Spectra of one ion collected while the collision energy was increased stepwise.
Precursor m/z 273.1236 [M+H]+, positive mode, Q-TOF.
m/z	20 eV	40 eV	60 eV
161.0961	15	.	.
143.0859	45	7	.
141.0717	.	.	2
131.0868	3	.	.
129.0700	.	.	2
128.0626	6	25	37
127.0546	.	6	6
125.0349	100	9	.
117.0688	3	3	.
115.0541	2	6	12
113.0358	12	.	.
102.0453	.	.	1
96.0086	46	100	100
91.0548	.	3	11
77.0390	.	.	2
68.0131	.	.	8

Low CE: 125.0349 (C5H5N2O2+) most intense. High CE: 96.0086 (C4H2NO2+) most intense.
1. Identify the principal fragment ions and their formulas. 161.0961 C11H13O+, 143.0859 C11H11+, 128.0626 C10H8+, 125.0349 C5H5N2O2+, 115.0541 C9H7+, 113.0358 C4H5N2O2+, 96.0086 C4H2NO2+, 91.0548 C7H7+
2. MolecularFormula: C15H16N2O3
3. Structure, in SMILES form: O=C(NCC1CCOC1c1ccccc1)c1cocn1
